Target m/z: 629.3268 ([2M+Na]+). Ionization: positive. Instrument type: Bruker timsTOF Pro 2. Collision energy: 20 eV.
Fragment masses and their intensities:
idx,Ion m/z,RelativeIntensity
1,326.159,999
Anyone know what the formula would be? C15H21N5O2. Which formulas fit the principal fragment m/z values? 326.159 C15H21N5NaO2+.
